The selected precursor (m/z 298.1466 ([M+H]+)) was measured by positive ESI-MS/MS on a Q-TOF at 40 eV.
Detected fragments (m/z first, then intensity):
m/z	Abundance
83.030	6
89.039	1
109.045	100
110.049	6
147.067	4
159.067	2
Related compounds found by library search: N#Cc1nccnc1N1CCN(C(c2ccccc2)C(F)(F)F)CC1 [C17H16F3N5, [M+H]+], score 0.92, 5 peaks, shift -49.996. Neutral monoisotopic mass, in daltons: 297.1390. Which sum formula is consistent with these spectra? C16H16FN5. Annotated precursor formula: C16H17FN5+. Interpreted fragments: 147.067 C7H7N4+, 109.045 C7H6F+. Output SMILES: N#Cc1nccnc1N1CCN(Cc2cccc(F)c2)CC1.
